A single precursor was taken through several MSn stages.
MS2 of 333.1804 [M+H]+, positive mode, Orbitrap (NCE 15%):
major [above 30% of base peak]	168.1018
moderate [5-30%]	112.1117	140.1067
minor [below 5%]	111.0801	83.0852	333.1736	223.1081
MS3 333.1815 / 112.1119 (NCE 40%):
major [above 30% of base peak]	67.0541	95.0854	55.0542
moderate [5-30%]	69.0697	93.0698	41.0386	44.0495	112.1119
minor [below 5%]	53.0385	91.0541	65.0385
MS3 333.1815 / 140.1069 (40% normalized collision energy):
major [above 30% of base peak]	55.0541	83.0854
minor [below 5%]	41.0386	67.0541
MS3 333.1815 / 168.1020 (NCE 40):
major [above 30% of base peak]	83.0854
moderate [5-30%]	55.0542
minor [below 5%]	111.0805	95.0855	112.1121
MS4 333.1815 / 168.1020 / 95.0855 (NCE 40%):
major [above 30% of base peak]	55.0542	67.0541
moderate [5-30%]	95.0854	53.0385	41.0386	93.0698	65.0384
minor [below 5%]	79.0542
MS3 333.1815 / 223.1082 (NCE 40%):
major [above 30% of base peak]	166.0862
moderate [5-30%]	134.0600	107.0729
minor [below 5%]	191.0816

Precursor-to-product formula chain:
C18H25N2O4+, minus C11H11NO4 gives C7H14N+
C18H25N2O4+, minus C10H11NO3 gives C8H14NO+
C18H25N2O4+, minus C9H11NO2 gives C9H14NO2+, minus C2H3NO2 gives C7H11+
C18H25N2O4+, minus C7H10O gives C11H15N2O3+
Formula: C18H24N2O4. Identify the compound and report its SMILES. COC(=O)c1ccc(NC(=O)CNC(=O)C2CCCCC2)c(C)c1. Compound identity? Methyl 4-(2-(cyclohexanecarboxamido)acetamido)-3-methylbenzoate.
